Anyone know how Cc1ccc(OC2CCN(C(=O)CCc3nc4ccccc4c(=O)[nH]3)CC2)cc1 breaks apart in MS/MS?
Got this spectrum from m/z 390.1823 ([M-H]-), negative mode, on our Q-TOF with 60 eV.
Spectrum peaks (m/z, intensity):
mz	abundance %	Ion
107.0496	21	C7H7O-
171.0566	100	C10H7N2O-
199.0513	8	C11H7N2O2-
Collision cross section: 200.1
